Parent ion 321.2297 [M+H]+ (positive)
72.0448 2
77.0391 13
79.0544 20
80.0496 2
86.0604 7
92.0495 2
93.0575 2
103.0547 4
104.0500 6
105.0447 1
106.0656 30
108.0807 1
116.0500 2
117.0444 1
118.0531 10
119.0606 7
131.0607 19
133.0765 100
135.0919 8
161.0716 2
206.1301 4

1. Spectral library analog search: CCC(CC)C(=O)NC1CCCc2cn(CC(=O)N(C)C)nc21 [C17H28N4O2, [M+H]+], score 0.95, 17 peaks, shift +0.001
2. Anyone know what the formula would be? C17H28N4O2
3. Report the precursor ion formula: C17H29N4O2+
4. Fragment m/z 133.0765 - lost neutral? C9H20N2O2
5. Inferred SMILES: CC(C)CCC(=O)NC1CCCc2cn(CC(=O)N(C)C)nc21
6. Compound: N-{2-[(dimethylcarbamoyl)methyl]-4,5,6,7-tetrahydro-2H-indazol-7-yl}-4-methylpentanamide
7. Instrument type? Bruker timsTOF Pro 2
8. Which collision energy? 60 eV
